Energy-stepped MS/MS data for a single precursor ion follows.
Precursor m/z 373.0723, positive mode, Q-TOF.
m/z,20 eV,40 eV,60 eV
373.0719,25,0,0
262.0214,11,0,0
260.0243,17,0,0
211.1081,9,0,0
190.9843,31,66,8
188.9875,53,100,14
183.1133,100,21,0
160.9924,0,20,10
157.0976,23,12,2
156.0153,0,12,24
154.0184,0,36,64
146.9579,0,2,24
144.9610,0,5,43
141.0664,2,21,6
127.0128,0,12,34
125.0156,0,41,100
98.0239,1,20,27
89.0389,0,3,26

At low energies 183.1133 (C9H15N2O2+) dominates the spectrum; 125.0156 (C7H6Cl+) does so at high energies.
- How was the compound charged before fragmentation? [M+H]+
- Assign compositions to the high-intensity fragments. 260.0243 C11H12Cl2NO2+; 188.9875 C8H7Cl2O+; 183.1133 C9H15N2O2+; 160.9924 C7H7Cl2+; 157.0976 C7H13N2O2+; 144.9610 C6H3Cl2+; 141.0664 C6H9N2O2+; 125.0156 C7H6Cl+
- Which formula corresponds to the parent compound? C16H18Cl2N2O4
- Give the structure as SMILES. CC(Oc1ccc(Cl)cc1Cl)C(=O)NC1CC(=O)N(C(C)C)C1=O
- Which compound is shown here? 2-(2,4-dichlorophenoxy)-N-[2,5-dioxo-1-(propan-2-yl)pyrrolidin-3-yl]propanamide
